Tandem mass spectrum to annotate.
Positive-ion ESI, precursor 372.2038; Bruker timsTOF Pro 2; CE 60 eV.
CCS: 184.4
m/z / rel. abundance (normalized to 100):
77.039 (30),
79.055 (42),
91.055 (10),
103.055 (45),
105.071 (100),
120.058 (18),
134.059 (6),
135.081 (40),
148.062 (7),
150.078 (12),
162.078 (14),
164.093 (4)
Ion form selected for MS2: [M+H]+. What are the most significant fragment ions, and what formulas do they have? 135.081 C9H11O+, 105.071 C8H9+, 103.055 C8H7+, 79.055 C6H7+, 77.039 C6H5+. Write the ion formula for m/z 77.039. C6H5+. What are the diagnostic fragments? 91.055 = benzyl/tropylium; 77.039 = phenyl. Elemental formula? C19H25N5O3. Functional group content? alcohol; methoxy; aniline nitrogen; benzene ring; imidazole; pyrimidine. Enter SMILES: COc1ccccc1CCN(C)c1ncnc2c1ncn2C(CO)C(C)O.
